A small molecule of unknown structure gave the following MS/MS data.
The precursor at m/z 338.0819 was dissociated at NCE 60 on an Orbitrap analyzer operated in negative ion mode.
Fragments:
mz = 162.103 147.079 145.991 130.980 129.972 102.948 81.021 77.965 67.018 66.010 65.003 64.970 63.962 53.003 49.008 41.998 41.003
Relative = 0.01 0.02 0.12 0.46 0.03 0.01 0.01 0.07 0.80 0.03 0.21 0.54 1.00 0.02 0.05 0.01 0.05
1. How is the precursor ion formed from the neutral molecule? [M-H]-
2. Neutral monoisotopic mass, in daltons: 339.0889
3. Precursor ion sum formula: C14H16N3O5S-
4. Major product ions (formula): 49.008 C4H-
5. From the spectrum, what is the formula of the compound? C14H17N3O5S
6. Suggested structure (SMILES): Cn1cc(C(=O)O)c(C2CCCN(S(=O)(=O)c3ccoc3)C2)n1
